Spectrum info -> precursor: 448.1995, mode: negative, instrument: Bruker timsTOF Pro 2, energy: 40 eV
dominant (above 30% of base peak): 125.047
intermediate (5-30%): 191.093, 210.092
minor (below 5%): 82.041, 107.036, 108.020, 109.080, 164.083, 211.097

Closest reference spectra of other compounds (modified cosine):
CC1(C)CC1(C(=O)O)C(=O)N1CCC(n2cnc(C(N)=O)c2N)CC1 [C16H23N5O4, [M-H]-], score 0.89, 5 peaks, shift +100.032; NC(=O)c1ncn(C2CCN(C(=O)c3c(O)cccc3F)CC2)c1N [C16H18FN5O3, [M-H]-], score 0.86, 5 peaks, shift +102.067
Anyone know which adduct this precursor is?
[M+HCOO]-
Which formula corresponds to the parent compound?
C23H25N5O2
Detected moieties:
amide; benzene ring; piperidine; imidazole
Translate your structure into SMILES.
NC(=O)c1ncn(C2CCN(C(=O)C3CC3c3ccc4ccccc4c3)CC2)c1N
